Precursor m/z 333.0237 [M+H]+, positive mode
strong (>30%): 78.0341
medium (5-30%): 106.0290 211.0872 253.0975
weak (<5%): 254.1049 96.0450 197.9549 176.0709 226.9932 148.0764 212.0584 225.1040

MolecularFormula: C15H13BrN2O2
Determine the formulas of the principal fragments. 211.0872 C13H11N2O+; 106.0290 C6H4NO+; 78.0341 C5H4N+
What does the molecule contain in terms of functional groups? amide; benzene ring; pyridine; aryl bromide
SMILES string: CC1CN(C(=O)c2ccccn2)c2cc(Br)ccc2O1
MS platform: Bruker timsTOF Pro 2
Which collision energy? 40 eV
CCS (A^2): 165.5
